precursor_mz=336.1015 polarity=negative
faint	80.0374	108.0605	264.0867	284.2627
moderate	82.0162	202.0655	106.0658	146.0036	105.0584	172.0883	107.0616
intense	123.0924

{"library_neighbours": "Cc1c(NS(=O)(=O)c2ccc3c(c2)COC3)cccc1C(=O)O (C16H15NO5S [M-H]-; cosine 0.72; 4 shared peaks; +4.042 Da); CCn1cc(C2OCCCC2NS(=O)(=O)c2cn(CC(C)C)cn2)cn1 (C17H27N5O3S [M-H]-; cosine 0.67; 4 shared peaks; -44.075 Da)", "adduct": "[M-H]-", "candidate_formulas": "C18H15F4NO (-0.6 ppm), C9H22Cl2FN5O3 (+1.2 ppm), C15H19N3O4S (-2.5 ppm), C11H22ClF2NO6 (-4.7 ppm); 67 CHNOPSFCl formulas within 10 ppm", "formula": "C15H19N3O4S", "fragments": "202.0655 C7H12N3O2S-; 146.0036 C3H4N3O2S-; 123.0924 C7H11N2-; 107.0616 C6H7N2-; 106.0658 C7H8N-; 105.0584 C7H7N-", "smiles": "c1c(S(=O)(=O)Nc2cccc(C(=O)O)c2C)ncn1CC(C)C", "name": "2-methyl-3-[1-(2-methylpropyl)-1H-imidazole-4-sulfonamido]benzoic acid", "instrument": "Bruker timsTOF Pro 2", "collision_energy": "60 eV", "ccs": "181.3"}
